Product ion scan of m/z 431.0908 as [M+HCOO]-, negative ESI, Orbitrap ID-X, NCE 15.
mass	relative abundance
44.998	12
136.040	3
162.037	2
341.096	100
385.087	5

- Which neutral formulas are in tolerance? C15H22F3O4PS (-0.7 ppm), C11H13F2N10O2P (-0.7 ppm), C21H19ClO5 (+1.3 ppm), C19H21ClF2O2S (+1.8 ppm), C19H18N2O5S (-2.7 ppm); 92 CHNOPSFCl formulas within 5 ppm
- MolecularFormula: C19H18N2O5S
- Assign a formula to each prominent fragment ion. 385.087 C19H17N2O5S-; 341.096 C18H17N2O3S-; 44.998 CHO2-
- Notes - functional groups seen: amide; carbamate; thioether; benzene ring
- Please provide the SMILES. CSc1ccccc1C(=O)NCC1CN(c2ccc3c(c2)OCO3)C(=O)O1
